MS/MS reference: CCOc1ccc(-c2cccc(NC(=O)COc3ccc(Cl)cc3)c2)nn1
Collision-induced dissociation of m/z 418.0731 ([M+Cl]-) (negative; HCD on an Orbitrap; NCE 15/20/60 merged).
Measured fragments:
{"msms": [[382.0960, 0.574, "C20H17ClN3O3-"], [372.0305, 0.380], [226.0169, 0.278], [133.0166, 0.106], [126.9950, 1.000, "C6H4ClO-"]]}
